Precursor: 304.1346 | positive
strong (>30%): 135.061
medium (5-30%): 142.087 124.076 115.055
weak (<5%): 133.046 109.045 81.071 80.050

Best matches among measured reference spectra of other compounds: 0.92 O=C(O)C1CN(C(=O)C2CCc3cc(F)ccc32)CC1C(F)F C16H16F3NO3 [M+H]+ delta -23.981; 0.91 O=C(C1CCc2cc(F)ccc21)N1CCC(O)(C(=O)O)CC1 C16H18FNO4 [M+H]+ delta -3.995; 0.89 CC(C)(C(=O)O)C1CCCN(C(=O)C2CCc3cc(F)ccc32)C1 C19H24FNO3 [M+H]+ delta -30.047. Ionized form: [M+H]+. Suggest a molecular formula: C17H18FNO3. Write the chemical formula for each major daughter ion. 142.087 C7H12NO2+, 135.061 C9H8F+, 124.076 C7H10NO+, 115.055 C9H7+, 109.045 C7H6F+. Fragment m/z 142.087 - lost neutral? C10H7FO. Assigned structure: C1(C(=O)O)CC2CCC1N2C(=O)C1CCc2cc(F)ccc21. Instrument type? Bruker timsTOF Pro 2. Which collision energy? 40 eV. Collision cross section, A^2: 164.4.
